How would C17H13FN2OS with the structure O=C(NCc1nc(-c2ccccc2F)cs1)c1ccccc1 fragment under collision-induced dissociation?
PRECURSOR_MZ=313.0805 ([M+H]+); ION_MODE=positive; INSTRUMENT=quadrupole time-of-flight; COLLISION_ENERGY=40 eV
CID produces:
| m/z | rel. int. |
|---|---|
| 77.0387 | 43 |
| 105.0337 | 100 |
| 152.0095 | 30 |
| 192.0284 | 11 |
Ion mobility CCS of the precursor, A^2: 170.2
